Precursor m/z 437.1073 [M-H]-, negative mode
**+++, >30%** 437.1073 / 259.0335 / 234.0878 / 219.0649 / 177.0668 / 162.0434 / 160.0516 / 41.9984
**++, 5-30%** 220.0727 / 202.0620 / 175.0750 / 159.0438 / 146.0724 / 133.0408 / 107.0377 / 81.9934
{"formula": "C19H17F3N4O5", "rdbe": "12", "groups": "amide, methoxy, benzene ring, pyridine, pyrimidine, trifluoromethyl", "smiles": "COc1c(C)cnc2c1c(=O)n(CC(=O)Nc1ccc(OC(F)(F)F)cc1)c(=O)n2C", "instrument": "Orbitrap ID-X, MSn scans merged into one pseudo-MS2", "collision_energy": "NCE 20/30/40/45/60 merged"}
